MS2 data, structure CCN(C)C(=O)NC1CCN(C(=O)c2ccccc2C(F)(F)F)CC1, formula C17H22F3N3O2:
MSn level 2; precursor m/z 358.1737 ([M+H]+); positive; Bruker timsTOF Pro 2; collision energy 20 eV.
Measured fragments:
(86.0604, 1.00) "C4H8NO+", (173.0220, 0.14) "C8H4F3O+", (236.0886, 0.02) "C13H12F2NO+", (255.1098, 0.04) "C13H14F3N2+", (256.0946, 0.10) "C13H13F3NO+", (279.0939, 0.07) "C14H13F2N2O2+", (299.1004, 0.94) "C14H14F3N2O2+", (338.1674, 0.06) "C17H22F2N3O2+"
(358.1743, 0.89) "C17H23F3N3O2+"
Collision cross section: 173.8
